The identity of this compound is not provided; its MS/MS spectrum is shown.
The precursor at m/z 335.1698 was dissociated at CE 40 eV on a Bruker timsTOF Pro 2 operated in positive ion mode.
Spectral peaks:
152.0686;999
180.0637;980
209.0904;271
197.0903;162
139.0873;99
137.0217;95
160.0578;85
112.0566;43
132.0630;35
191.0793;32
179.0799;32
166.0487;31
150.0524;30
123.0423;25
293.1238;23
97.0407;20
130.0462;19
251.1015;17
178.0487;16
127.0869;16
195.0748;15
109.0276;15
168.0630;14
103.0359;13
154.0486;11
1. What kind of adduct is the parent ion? [M+H]+
2. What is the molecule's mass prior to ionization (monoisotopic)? 334.1617
3. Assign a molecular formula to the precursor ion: C14H22F3N4O2+
4. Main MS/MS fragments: 209.0904 C8H12F3N2O+; 197.0903 C7H12F3N2O+; 191.0793 C8H10F3N2+; 180.0637 C7H9F3NO+; 179.0799 C7H10F3N2+; 152.0686 C6H9F3N+; 137.0217 C5H4F3O+; 132.0630 C6H8F2N+
5. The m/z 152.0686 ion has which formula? C6H9F3N+
6. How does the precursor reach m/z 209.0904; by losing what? C6H10N2O
7. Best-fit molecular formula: C14H21F3N4O2
8. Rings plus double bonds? 5
9. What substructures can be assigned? amide; tertiary amine; pyrrolidine; trifluoromethyl
10. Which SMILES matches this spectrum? FC(F)(F)C1CN(C)CC1C(=O)NCCc1nc(C(C)C)no1
